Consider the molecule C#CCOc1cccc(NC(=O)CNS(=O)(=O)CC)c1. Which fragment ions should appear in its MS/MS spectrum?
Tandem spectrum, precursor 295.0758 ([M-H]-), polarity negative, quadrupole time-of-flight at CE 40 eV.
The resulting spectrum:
**Abundant (> 30 %)** 107.038 [C6H5NO-]	108.045 [C6H6NO-]	131.038 [C8H5NO-]	134.025 [C7H4NO2-]	146.061 [C9H8NO-]	163.051 [C8H7N2O2-]
**Less abundant (5–30 %)** 63.962 [O2S-]	79.981 [H2NO2S-]	93.001 [C2H5O2S-]	108.012 [C2H6NO2S-]	144.046 [C9H6NO-]	145.054 [C9H7NO-]
CCS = 172.2
